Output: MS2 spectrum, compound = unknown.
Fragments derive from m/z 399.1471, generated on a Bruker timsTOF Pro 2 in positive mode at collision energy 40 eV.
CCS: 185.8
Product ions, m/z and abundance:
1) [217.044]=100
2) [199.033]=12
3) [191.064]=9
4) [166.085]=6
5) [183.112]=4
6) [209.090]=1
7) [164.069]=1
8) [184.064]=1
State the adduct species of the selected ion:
[M+H]+
exact_mass_neutral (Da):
398.1388
Precursor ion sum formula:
C18H22F3N4OS+
Product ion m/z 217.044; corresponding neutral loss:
C7H13F3N2
MolecularFormula:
C18H21F3N4OS
Equivalents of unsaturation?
9
Functional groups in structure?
tertiary amine; urea; pyridine; pyrrolidine; thiophene; trifluoromethyl
Any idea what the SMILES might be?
Cc1ccc(-c2ncccc2NC(=O)NCC2CCN(CC(F)(F)F)C2)s1
